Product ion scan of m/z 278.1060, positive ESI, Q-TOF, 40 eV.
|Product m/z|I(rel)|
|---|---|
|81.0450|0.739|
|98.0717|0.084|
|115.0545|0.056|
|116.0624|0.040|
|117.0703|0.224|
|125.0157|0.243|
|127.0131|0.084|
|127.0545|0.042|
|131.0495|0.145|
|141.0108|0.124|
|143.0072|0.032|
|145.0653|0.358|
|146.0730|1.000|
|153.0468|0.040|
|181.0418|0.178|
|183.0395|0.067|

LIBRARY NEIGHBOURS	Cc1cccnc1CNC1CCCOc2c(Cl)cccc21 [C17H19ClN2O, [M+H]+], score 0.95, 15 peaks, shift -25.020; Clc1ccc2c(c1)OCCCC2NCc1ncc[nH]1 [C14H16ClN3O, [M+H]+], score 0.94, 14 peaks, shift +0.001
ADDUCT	[M+H]+
FORMULA	C14H16ClN3O
SMILES	Clc1cccc2c1OCCCC2NCc1ncc[nH]1
NAME	9-chloro-N-[(1H-imidazol-2-yl)methyl]-2,3,4,5-tetrahydro-1-benzoxepin-5-amine
